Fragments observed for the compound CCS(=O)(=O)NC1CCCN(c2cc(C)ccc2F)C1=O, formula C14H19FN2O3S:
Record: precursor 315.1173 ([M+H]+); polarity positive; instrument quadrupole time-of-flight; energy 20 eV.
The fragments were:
strong (>30%): 178.1037 [C11H13FN+] 221.1090 [C12H14FN2O+] 315.1183 [C14H20FN2O3S+]
medium (5-30%): 70.0654 [C4H8N+] 162.0592 [C6H12NO2S+] 205.1145 [C12H14FN2+] 223.1254 [C12H19N2S+] 269.0764 [C12H14FN2O2S+] 297.1071 [C14H18FN2O2S+]
weak (<5%): 193.1145 [C11H14FN2+]
Ion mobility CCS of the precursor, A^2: 168.6
